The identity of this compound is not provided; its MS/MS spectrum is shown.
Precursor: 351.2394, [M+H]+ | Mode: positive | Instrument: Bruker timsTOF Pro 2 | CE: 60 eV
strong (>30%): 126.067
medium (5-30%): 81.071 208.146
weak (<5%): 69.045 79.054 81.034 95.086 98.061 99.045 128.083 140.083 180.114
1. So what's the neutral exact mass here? 350.2318
2. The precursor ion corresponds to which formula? C18H31N4O3+
3. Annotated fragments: 208.146 C11H18N3O+; 126.067 C5H8N3O+; 81.071 C6H9+
4. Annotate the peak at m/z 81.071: C6H9+
5. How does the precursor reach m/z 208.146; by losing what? C7H13NO2
6. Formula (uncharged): C18H30N4O3
7. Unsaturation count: 6
8. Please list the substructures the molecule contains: amide
9. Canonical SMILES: C1(C(=O)NC2CCCCC2Cc2nn(C)c(=O)n2C)CC(OCC)C1
